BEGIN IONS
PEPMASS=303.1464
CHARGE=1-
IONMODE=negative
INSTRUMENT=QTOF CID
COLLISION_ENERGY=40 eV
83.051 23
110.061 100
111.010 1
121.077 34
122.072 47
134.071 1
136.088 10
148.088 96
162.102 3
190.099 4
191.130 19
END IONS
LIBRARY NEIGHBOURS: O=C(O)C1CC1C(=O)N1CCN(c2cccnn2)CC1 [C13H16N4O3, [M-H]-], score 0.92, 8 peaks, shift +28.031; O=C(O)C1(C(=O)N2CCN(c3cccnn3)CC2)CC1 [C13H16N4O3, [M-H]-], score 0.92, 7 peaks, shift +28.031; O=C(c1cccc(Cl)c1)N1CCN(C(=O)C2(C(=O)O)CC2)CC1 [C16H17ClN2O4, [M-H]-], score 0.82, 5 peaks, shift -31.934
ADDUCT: [M-H]-
CANDIDATE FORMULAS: C15H20N4O3 (+0.4 ppm), C12H21FN4O4 (-3.3 ppm), C15H25FO3S (+9.3 ppm); 21 CHNOPSFCl formulas within 10 ppm
FORMULA: C15H20N4O3
FRAGMENTS: 191.130 C10H15N4-, 190.099 C10H12N3O-, 148.088 C8H10N3-, 136.088 C7H10N3-, 122.072 C6H8N3-, 121.077 C7H9N2-, 110.061 C6H8NO-, 83.051 C5H7O-
GROUPS: carboxylic acid, amide, piperazine, pyrimidine
SMILES: c1c(C)nc(C)nc1N1CCN(C(=O)C2CC2C(=O)O)CC1
